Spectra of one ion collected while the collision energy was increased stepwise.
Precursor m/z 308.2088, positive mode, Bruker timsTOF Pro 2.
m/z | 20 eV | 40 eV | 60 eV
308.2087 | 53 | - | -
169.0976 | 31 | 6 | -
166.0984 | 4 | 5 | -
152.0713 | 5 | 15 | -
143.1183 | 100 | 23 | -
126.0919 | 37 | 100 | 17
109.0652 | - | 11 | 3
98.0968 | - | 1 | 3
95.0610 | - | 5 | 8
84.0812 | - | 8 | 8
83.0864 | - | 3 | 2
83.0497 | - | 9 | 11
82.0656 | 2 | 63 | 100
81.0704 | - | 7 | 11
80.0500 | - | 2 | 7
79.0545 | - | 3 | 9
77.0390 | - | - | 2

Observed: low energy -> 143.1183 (C7H15N2O+) base peak; high energy -> 82.0656 (C5H8N+) base peak.
Which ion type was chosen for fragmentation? [M+H]+
Identify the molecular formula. C15H25N5O2
What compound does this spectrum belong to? 4-(carbamoylmethyl)-N-[3-(5-methyl-1H-pyrazol-4-yl)propyl]piperidine-1-carboxamide
Output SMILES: Cc1[nH]ncc1CCCNC(=O)N1CCC(CC(N)=O)CC1
